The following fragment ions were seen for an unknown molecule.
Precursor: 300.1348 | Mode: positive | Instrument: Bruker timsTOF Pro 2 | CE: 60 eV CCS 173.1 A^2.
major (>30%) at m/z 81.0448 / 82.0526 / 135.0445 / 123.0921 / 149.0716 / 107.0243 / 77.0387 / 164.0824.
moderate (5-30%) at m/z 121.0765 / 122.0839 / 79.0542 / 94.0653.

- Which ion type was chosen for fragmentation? [M+H]+
- Identify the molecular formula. C16H17N3O3
- Which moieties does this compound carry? carboxylic acid, amide, benzene ring, imidazole
- Suggested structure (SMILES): O=C(O)c1cccc(CNC(=O)c2cnc3n2CCCC3)c1
